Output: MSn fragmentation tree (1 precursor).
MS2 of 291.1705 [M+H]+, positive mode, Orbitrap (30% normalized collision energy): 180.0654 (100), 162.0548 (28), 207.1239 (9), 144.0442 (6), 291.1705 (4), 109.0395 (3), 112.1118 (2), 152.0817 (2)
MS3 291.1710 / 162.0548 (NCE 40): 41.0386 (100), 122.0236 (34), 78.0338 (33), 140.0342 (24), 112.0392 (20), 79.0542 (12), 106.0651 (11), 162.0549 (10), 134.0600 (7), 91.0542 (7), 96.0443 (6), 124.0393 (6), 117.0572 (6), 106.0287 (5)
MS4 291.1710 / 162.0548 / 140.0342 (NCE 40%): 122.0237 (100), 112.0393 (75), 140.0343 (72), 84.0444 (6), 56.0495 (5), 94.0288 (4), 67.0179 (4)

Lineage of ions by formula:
C16H23N2O3+, minus C7H15NO gives C9H8NO2+
- Which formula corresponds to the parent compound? C16H22N2O3
- What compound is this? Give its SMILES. CC1CN(C(=O)c2cccn(C3CC3)c2=O)C(C)C(C)O1
